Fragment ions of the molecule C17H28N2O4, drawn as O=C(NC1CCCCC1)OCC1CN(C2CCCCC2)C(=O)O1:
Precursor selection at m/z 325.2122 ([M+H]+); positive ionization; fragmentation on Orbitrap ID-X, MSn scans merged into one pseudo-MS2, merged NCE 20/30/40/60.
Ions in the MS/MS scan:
# >30%
55.054 [C4H7+] 118.050 [C4H8NO3+] 200.128 [C10H18NO3+] 243.134 [C11H19N2O4+]
# 5-30%
56.049 [C3H6N+] 62.024 [CH4NO2+] 74.024 [C2H4NO2+] 81.069 [C6H9+] 83.085 [C6H11+] 100.039 [C4H6NO2+] 138.128 [C9H16N+] 151.075 [C9H11O2+] 161.056 [C5H9N2O4+] 325.211 [C17H29N2O4+]
